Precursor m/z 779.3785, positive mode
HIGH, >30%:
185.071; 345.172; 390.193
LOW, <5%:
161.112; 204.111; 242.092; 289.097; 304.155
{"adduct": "[2M+H]+", "formula": "C22H23N5O2", "smiles": "Cc1cc(C(=O)Nc2ccc3c(c2)CN(CC(N)=O)CC3)nn1-c1ccccc1", "name": "N-[2-(carbamoylmethyl)-1,2,3,4-tetrahydroisoquinolin-7-yl]-5-methyl-1-phenyl-1H-pyrazole-3-carboxamide", "instrument": "Bruker timsTOF Pro 2", "collision_energy": "60 eV", "ccs": "281.3"}
